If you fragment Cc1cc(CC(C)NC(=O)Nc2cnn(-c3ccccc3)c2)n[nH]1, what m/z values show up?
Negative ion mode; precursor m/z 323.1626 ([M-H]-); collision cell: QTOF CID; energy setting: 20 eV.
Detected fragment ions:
ion at 95.0624, 6;
ion at 131.0614, 3;
ion at 138.1038, 100;
ion at 158.0723, 6;
ion at 164.0832, 53
Collision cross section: 181.1
